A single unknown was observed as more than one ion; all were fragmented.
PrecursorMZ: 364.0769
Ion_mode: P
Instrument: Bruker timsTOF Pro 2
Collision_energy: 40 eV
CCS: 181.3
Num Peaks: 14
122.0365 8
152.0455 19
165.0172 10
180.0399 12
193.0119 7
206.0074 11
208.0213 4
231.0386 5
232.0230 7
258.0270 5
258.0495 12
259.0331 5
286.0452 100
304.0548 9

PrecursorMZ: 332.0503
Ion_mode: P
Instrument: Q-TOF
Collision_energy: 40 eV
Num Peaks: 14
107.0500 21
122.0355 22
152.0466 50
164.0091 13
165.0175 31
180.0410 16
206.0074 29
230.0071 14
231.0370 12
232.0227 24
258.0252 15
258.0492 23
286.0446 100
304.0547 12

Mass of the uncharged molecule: 363.0696 from 364.0769 as [M+H]+, 363.0692 from 332.0503 as [M+H-CH3OH]+.
Top-ranked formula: C16H14FN3O4S. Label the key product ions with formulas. from the [M+H-CH3OH]+ precursor, 304.0547 C14H11FN3O2S+, 286.0446 C14H9FN3OS+, 258.0492 C13H9FN3S+, 206.0074 C10H5FNOS+, 165.0175 C9H6FS+. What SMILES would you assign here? COCc1c(C(=O)Nc2ccn(CC(=O)O)n2)sc2cccc(F)c12.
